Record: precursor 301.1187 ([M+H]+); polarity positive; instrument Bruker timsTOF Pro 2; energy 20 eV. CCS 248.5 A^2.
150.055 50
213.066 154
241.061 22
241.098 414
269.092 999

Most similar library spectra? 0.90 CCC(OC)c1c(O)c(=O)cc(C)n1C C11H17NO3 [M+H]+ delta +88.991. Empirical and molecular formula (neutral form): C16H16N2O4. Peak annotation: 269.092 C15H13N2O3+; 241.098 C14H13N2O2+; 213.066 C12H9N2O2+. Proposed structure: COC(=O)c1ccccc1NC(=O)c1coc(C2CCC2)n1.
